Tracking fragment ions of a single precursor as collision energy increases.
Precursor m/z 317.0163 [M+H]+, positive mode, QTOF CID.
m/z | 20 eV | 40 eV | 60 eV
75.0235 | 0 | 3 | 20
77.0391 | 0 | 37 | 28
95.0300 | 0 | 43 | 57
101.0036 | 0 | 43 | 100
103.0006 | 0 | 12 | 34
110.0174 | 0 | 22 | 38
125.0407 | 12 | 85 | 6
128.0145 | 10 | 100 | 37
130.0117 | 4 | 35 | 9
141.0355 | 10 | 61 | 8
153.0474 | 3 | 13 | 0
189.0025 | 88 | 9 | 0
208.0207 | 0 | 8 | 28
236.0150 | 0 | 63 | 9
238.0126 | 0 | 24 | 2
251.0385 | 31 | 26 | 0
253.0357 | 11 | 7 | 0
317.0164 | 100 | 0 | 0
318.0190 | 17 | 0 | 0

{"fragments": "189.0025 C7H6FO3S+; 125.0407 C7H6FO+; 95.0300 C6H4F+; 77.0391 C6H5+; 75.0235 C6H3+", "formula": "C12H10ClFN2O3S", "smiles": "COc1cc(S(=O)(=O)Nc2ccc(Cl)cn2)ccc1F"}
